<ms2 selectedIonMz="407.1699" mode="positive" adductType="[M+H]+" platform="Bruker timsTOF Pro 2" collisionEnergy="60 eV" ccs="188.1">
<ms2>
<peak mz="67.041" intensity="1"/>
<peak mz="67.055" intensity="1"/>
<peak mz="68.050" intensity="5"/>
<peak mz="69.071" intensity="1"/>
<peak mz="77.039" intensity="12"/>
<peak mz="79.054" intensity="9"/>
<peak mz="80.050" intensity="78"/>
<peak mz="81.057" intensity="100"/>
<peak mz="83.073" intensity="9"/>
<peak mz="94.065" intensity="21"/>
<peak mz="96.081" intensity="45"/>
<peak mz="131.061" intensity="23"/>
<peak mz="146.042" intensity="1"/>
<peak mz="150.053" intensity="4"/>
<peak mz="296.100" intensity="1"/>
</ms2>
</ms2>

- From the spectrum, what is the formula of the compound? C20H21F3N4O2
- Annotate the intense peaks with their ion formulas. 131.061 C8H7N2+, 96.081 C6H10N+, 94.065 C6H8N+, 80.050 C5H6N+, 77.039 C6H5+
- What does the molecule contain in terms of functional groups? amide, tertiary amine, benzene ring, pyrrolidine, trifluoromethyl, alkyne
- Proposed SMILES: C#CCCN(C)CC(=O)N1CCC(c2nc(-c3ccccc3)no2)(C(F)(F)F)C1
